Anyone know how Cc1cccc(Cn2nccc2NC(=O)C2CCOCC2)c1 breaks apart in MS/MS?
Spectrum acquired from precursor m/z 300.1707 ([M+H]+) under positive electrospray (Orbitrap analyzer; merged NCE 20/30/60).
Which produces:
79.0538,0.12 C6H7+ / 85.0645,0.02 C5H9O+ / 95.0487,0.05 C6H7O+ / 96.0552,0.04 C4H6N3+ / 103.0538,0.07 C8H7+ / 105.0695,1.00 C8H9+ / 188.1180,0.38 C11H14N3+ / 194.0923,0.02 C9H12N3O2+ / 300.1704,0.14 C17H22N3O2+
